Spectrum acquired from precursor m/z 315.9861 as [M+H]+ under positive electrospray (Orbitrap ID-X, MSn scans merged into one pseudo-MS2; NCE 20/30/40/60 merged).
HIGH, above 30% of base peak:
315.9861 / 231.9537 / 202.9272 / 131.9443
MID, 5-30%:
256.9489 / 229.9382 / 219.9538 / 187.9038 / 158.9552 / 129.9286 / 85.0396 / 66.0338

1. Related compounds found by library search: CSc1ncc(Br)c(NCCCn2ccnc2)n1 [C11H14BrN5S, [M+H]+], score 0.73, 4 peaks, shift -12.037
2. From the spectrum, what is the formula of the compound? C9H10BrN5OS
3. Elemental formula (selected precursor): C9H11BrN5OS+
4. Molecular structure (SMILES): CSc1ncc(Br)c(NCc2nnc(C)o2)n1
